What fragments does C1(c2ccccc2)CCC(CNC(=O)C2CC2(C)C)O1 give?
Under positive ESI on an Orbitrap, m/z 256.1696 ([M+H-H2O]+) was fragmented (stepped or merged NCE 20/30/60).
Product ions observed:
mass/charge | Abund | annotation
--- | --- | ---
91.0544 | 15 | C7H7+
97.0645 | 94 | C6H9O+
115.0546 | 15 | C9H7+
128.0623 | 91 | C10H8+
143.0852 | 100 | C11H11+
256.1691 | 52 | C17H22NO+
